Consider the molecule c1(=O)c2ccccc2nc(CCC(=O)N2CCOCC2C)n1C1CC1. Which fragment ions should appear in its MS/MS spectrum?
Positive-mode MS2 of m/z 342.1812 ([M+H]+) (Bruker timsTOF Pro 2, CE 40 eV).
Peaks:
# abundant, above 30% of base peak
201.067 [C11H9N2O2+],241.098 [C14H13N2O2+]
# less abundant, 5-30%
173.072 [C10H9N2O+],213.103 [C13H13N2O+]
# low abundance, below 5%
170.097,198.090
